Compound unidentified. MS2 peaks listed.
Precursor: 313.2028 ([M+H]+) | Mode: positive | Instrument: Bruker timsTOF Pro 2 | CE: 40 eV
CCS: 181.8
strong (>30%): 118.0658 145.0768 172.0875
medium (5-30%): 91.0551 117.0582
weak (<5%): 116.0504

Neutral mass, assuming [M+H]+: 313.2028 - 1.0073 = 312.1955 Da.
The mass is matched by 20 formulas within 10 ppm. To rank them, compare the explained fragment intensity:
C18H24N4O +1.6 ppm, 100%
C16H29N2O2P -3.7 ppm, 80%
C8H22F2N10O +2.9 ppm, 65%
C11H21FN10 +6.6 ppm, 59%
Given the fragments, C18H24N4O is the most plausible formula (+1.6 ppm; RDBE 9).
Fragment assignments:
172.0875 C10H10N3+, loss of C8H15NO
118.0658 C8H8N+, loss of C10H17N3O
117.0582 C8H7N+, loss of C10H18N3O
91.0551 C7H7+, loss of C11H18N4O; benzyl/tropylium
Conclusion: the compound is Cc1cc(CN2CCOC3(CCCC3)C2)ccc1-n1cncn1, formula C18H24N4O.
